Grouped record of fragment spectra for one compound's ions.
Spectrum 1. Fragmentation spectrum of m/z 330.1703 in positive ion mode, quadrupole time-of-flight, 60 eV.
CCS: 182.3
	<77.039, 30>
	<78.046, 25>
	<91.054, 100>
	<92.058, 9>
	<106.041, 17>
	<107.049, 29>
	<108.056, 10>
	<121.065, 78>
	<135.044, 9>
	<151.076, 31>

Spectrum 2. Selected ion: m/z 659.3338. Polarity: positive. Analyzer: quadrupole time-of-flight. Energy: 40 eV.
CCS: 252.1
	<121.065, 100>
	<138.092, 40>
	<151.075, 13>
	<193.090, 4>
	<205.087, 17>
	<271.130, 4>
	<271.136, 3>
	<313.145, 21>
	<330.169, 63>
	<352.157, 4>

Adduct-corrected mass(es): 329.1630 from 330.1703 as [M+H]+, 329.1633 from 659.3338 as [2M+H]+.
{"formula": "C19H23NO4", "fragments": "from the [M+H]+ precursor, 151.076 C9H11O2+, 121.065 C8H9O+, 107.049 C7H7O+, 91.054 C7H7+, 77.039 C6H5+", "smiles": "c1cc(OC)c(OC)cc1CCC(=O)NCc1cccc(OC)c1"}
